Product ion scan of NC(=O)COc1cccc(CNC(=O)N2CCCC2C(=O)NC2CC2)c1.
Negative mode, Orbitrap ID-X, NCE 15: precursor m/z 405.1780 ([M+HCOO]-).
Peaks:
{"Mz": [44.9977, 153.1028, 205.0611, 223.0719, 359.1721],
 "y": [9, 12, 100, 5, 91],
 "assignment": ["", "C8H13N2O-", "C10H9N2O3-", "", "C18H23N4O4-"]}
